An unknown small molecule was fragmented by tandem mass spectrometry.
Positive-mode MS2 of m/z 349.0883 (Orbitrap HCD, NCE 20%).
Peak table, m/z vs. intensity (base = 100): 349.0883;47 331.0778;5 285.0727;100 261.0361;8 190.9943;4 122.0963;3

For [M+H]+ the neutral molecule weighs 349.0883 - 1.0073 = 348.0810.
There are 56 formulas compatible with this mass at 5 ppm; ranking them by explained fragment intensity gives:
C9H16F3N4O5P 0.0 ppm, 100%
C10H16ClF3N4O4 -0.6 ppm, 100%
C13H20N2O5S2 -1.0 ppm, 100%
Result: C13H20N2O5S2 (-1.0 ppm, RDBE 5). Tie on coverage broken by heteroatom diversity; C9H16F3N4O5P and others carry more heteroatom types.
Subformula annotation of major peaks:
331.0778 C13H19N2O4S2+, loss of water (H2O)
285.0727 C12H17N2O2S2+, loss of CH4O3
261.0361 C9H13N2O3S2+, loss of C4H8O2
190.9943 C5H7N2O2S2+, loss of C8H14O3
Possible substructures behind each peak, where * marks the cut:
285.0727 *C(C)(C)C1(*)CCN(S(=O)(=O)c2cnc(C)s2)CC1
261.0361 *C1(O)CCN(S(=O)(=O)c2cnc(C)s2)CC1
We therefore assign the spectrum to Cc1ncc(S(=O)(=O)N2CCC(O)(C(C)(C)C(=O)O)CC2)s1, a compound of formula C13H20N2O5S2.
